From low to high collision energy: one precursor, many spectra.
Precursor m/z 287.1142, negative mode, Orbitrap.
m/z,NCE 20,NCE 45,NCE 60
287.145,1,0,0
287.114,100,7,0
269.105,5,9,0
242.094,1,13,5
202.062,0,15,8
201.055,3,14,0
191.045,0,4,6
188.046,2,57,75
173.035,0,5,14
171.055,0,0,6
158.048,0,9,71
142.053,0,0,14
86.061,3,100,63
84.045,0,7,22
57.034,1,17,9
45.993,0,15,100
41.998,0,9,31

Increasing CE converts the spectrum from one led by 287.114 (C14H15N4O3-) to one led by 45.993 (NO2-).
1. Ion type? [M-H]-
2. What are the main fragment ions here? 242.094 C13H12N3O2-, 202.062 C10H8N3O2-, 188.046 C9H6N3O2-, 173.035 C9H5N2O2-, 158.048 C9H6N2O-, 142.053 C9H6N2-, 86.061 C4H8NO-, 84.045 C4H6NO-
3. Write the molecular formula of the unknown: C14H16N4O3
4. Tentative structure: CC(C)(CNc1ccnc2c([N+](=O)[O-])cccc12)C(N)=O
